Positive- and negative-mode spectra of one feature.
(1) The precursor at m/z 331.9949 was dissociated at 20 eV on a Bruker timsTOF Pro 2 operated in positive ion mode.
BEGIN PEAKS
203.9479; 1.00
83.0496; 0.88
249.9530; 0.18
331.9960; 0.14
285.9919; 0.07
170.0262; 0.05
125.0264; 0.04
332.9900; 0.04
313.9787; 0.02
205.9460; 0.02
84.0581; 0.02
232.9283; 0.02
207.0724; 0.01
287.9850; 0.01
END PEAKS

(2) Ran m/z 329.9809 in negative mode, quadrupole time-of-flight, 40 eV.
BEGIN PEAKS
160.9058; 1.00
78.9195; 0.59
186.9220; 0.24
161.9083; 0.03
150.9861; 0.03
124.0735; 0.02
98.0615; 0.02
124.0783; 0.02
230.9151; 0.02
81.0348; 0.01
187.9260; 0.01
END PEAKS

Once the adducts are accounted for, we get 330.9876 from 331.9949 as [M+H]+, 330.9882 from 329.9809 as [M-H]-.
Q: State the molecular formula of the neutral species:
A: C12H14BrNO3S
Q: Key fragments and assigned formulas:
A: from the [M-H]- precursor, 186.9220 C6H4BrS-, 160.9058 C4H2BrS-, 78.9195 Br-
Q: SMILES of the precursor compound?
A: CC1CC1C(=O)NC(Cc1sccc1Br)C(=O)O
